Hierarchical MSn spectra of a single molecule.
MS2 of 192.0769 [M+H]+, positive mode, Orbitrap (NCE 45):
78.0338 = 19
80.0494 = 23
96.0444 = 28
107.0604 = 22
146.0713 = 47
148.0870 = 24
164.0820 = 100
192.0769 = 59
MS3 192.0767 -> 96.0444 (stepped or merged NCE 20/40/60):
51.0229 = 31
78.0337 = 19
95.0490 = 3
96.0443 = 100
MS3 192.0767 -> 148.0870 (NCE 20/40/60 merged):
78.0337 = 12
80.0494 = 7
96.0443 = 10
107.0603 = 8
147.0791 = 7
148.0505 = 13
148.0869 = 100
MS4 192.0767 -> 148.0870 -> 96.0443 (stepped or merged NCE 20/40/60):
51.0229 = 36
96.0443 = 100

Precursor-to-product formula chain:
C9H10N3O2+ -(CO2)-> C8H10N3+
FORMULA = C9H9N3O2
SMILES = Cc1nn(C)c2ncc(C(=O)O)cc12
